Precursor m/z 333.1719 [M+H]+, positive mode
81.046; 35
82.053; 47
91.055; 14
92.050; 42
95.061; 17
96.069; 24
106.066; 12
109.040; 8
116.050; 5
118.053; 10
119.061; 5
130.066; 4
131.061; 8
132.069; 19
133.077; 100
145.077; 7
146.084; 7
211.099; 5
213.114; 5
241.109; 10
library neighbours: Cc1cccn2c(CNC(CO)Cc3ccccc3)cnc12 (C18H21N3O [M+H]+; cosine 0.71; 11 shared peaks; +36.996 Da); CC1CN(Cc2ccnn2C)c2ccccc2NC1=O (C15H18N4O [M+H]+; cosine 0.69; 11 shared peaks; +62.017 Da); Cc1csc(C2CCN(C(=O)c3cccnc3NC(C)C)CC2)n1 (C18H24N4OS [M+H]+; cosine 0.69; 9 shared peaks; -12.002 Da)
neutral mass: 332.1637
candidate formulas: C20H20N4O (+2.7 ppm), C11H26ClFN4O4 (+5.9 ppm), C11H23F3N4O4 (-7.6 ppm), C9H26ClFN8S (-8.3 ppm); 42 CHNOPSFCl formulas within 10 ppm
formula: C20H20N4O
fragments: 241.109 C13H13N4O+; 133.077 C8H9N2+; 132.069 C8H8N2+; 106.066 C7H8N+; 92.050 C6H6N+; 91.055 C7H7+; 82.053 C4H6N2+; 81.046 C4H5N2+
smiles: Cn1cncc1C(=O)N1CCN(Cc2ccccc2)c2ccccc21
instrument: Bruker timsTOF Pro 2
collision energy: 60 eV
ccs: 179.8
